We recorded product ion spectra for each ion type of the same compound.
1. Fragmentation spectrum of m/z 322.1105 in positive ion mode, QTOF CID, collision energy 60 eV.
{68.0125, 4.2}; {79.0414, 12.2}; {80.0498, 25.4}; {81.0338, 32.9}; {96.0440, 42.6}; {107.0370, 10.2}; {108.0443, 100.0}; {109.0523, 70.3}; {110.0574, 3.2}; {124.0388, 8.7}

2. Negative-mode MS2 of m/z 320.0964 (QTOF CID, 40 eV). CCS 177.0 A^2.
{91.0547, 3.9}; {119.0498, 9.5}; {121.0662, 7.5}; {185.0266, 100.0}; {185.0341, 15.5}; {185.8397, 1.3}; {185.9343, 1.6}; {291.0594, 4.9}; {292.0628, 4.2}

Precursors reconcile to 321.1032 from 322.1105 as [M+H]+, 321.1037 from 320.0964 as [M-H]-.
1. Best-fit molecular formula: C16H19NO4S
2. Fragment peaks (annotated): from the [M+H]+ precursor, 109.0523 C6H7NO+, 108.0443 C6H6NO+, 107.0370 C6H5NO+, 80.0498 C5H6N+, 79.0414 C5H5N+
3. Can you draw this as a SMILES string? CCOc1ccc(NS(=O)(=O)c2cc(C)ccc2OC)cc1
4. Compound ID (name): N-(4-ethoxyphenyl)-2-methoxy-5-methylbenzene-1-sulfonamide
